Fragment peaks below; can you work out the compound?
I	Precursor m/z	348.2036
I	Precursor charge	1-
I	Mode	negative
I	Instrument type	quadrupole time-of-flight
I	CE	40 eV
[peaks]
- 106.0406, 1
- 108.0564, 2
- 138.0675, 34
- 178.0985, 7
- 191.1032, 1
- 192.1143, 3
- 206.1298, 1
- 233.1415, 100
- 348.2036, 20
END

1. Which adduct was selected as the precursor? [M-H]-
2. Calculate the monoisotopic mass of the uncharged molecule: 349.2114
3. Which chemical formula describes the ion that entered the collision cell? C17H26N5O3-
4. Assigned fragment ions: 233.1415 C12H17N4O-; 178.0985 C9H12N3O-; 138.0675 C6H8N3O-
5. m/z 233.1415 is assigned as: C12H17N4O-
6. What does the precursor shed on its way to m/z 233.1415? C5H9NO2
7. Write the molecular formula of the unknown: C17H27N5O3
8. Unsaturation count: 7
9. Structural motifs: amide, methoxy, tertiary amine, morpholine, pyrrolidine
10. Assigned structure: COCc1n[nH]c(C2CN(CC(=O)N3CCOCC3)CC2C2CC2)n1
